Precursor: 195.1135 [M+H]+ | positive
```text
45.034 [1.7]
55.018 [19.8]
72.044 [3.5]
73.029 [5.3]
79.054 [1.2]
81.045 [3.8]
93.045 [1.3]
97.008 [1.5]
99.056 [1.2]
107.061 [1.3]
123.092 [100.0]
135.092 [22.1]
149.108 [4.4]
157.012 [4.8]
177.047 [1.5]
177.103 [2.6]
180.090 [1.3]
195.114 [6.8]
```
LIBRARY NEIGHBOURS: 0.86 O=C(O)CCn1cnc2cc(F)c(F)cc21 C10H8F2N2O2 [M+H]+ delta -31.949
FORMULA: C10H14N2O2
NEUTRAL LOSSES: CH2O2 (formic acid (or H2O + CO)) to 149.108, C2H4O2 (acetic acid) to 135.092
SMILES: O=C(O)CCn1ncc2c1CCCC2
INSTRUMENT: Orbitrap ID-X
COLLISION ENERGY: NCE 45%
